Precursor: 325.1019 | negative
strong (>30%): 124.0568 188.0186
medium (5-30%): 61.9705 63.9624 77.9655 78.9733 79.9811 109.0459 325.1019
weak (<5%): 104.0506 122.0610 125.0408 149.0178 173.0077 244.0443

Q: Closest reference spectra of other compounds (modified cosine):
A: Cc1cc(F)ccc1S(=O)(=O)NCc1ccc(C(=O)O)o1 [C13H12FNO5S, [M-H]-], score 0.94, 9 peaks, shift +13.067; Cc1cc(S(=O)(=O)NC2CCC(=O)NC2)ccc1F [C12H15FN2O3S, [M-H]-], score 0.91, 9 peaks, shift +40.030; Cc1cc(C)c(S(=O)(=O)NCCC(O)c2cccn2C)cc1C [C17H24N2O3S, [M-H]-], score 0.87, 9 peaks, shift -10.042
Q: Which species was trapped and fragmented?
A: [M-H]-
Q: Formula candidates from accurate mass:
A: C16H12F2N6 (+0.1 ppm), C16H20FO4P (+2.6 ppm), C15H19FN2O3S (-2.7 ppm), C12H21Cl2FN4O (+4.7 ppm), C13H18F4N2OS (+4.8 ppm); 33 CHNOPSFCl formulas within 5 ppm
Q: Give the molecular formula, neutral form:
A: C15H19FN2O3S
Q: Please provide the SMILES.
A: Cc1cc(S(=O)(=O)NCCC(O)c2cccn2C)ccc1F
Q: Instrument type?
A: Orbitrap ID-X, MSn scans merged into one pseudo-MS2
Q: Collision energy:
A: NCE 20/40/45/60 merged
